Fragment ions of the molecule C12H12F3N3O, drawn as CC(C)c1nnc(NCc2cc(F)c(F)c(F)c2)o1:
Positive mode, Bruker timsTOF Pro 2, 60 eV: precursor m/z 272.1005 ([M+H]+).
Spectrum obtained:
# tall (above 30% of base peak)
125.0201, 145.0265
# medium (5-30%)
75.0041, 75.0229, 95.0295, 119.0105
# short (below 5%)
68.9950, 74.0154, 81.0136, 95.0107, 99.0038, 101.0200
